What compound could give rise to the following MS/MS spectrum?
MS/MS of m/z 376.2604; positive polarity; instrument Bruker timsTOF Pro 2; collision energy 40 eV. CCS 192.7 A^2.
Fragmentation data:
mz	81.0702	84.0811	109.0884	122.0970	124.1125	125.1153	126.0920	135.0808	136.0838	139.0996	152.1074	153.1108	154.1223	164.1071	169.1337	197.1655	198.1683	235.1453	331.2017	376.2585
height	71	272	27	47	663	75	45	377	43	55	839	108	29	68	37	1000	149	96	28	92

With [M+H]+ as the ion type, we get M = 376.2604 - 1.0073 = 375.2531.
21 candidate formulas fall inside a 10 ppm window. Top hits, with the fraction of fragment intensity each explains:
C14H33N9OS +0.7 ppm, 91%
C21H33N3O3 +2.5 ppm, 92%
C15H34N7O2P +5.2 ppm, 92%
C14H30FN9O2 +6.6 ppm, 92%
C17H29N9O +9.6 ppm, 91%
Fragment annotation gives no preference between C21H33N3O3 and C15H34N7O2P; C21H33N3O3 is the formula (+2.5 ppm, RDBE 7).
How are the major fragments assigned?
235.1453 C13H19N2O2+, loss of C8H15NO
197.1655 C11H21N2O+, loss of C10H13NO2
164.1071 C10H14NO+, loss of C11H20N2O2
152.1074 C9H14NO+, loss of C12H20N2O2
139.0996 C8H13NO+, loss of C13H21N2O2
135.0808 C9H11O+, loss of C12H23N3O2
124.1125 C8H14N+, loss of C13H20N2O3
84.0811 C5H10N+, loss of C16H24N2O3
81.0702 C6H9+, loss of C15H25N3O3
Structure: COc1ccccc1CCNC(=O)CN1CCOC2CC(N(C)C)CCC21 (C21H33N3O3).
